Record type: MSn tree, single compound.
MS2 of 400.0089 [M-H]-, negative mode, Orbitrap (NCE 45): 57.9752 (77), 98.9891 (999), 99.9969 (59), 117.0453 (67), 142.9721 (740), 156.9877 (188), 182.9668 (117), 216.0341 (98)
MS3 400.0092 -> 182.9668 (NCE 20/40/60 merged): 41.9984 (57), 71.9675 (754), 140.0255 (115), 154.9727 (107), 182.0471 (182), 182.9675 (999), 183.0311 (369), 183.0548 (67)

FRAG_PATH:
C17H11ClN5OS2- -(C9H7N5S)-> C8H4ClOS-
1. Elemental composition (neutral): C17H12ClN5OS2
2. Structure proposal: O=C(CSc1ccc(Cl)cc1)Nc1ccc(-c2nn3cnnc3s2)cc1
